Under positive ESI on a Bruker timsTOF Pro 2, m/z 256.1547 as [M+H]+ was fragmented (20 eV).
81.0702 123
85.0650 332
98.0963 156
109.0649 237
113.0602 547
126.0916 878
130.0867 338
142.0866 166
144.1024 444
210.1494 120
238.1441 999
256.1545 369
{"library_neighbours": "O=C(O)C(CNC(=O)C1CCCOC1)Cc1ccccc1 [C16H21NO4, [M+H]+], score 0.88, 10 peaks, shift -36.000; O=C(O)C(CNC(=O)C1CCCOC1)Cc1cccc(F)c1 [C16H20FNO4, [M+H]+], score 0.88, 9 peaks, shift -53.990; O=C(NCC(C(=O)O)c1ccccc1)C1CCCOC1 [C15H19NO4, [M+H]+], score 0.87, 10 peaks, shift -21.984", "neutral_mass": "255.1471", "formula": "C13H21NO4", "precursor_ion": "C13H22NO4+", "neutral_losses": "H2O (water) to 238.1441", "groups": "carboxylic acid, amide", "smiles": "O=C(O)C(CNC(=O)C1CCCOC1)CC1CC1"}
